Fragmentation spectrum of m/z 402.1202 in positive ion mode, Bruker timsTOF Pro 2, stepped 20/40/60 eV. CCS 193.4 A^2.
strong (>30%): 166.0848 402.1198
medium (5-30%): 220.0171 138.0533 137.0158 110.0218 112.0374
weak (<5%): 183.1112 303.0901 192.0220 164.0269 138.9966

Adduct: [M+H]+
Formula: C18H19ClF3N3O2
Precursor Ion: C18H20ClF3N3O2+
Smiles: O=C(Cc1coc(-c2ccc(Cl)cc2)n1)NC1CCCN(CC(F)(F)F)C1
